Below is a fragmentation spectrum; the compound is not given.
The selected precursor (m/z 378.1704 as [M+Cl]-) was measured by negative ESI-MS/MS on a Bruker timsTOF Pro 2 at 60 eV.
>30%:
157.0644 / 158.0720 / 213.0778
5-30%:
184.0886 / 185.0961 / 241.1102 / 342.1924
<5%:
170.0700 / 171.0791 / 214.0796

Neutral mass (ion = [M+Cl]-): 378.1704 - 34.9694 = 343.2010 Da.
Note: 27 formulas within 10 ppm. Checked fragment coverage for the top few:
C9H27FN9O2P +0.2 ppm, 56%
C18H25N5O2 +0.5 ppm, 99%
C10H29N7O4S +2.4 ppm, 98%
C13H31FN3O4P -7.6 ppm, 73%
Equal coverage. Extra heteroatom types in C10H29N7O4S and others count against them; C18H25N5O2 stands (+0.5 ppm, RDBE 9).
Identify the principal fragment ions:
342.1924 C18H24N5O2-, loss of hydrogen chloride (ClH)
241.1102 C13H13N4O-, loss of C5H12ClNO
213.0778 C11H9N4O-, loss of C7H16ClNO
158.0720 C9H8N3-, loss of C9H17ClN2O2
Everything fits Cc1nc(-c2cccc(C(=O)NCC(C)N3CCOCC3C)c2)n[nH]1, a C18H25N5O2 molecule.
